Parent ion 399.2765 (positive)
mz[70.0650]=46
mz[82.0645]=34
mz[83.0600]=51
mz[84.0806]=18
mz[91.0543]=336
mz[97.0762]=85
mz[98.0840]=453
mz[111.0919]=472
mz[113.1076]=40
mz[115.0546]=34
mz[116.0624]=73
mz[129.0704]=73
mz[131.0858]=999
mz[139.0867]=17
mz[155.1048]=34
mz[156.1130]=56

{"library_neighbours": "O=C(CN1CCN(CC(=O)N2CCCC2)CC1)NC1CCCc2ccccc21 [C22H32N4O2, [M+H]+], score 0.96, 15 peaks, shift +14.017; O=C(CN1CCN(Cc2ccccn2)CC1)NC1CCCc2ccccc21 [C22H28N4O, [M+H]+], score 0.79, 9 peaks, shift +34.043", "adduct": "[M+H]+", "neutral_mass": "398.2682", "formula": "C23H34N4O2", "fragments": "131.0858 C10H11+, 111.0919 C6H11N2+, 98.0840 C5H10N2+", "diagnostic_ions": "91.0543 = benzyl/tropylium", "smiles": "O=C(CN1CCN(CC(=O)N2CCCCC2)CC1)NC1CCCc2ccccc21", "instrument": "Bruker timsTOF Pro 2", "collision_energy": "60 eV", "ccs": "210.0"}
